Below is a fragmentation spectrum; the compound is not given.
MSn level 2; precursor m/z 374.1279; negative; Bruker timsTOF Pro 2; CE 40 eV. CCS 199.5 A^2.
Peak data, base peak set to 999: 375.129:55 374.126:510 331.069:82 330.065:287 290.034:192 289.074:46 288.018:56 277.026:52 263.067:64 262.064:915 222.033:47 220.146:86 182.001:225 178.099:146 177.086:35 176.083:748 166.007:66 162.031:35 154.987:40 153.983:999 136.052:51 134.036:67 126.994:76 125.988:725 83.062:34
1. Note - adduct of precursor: [M-H]-
2. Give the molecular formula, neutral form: C19H22ClN3O3
3. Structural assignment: CC(C)c1noc(C23CCCC2CN(C(=O)c2ccc(O)c(Cl)c2)C3)n1
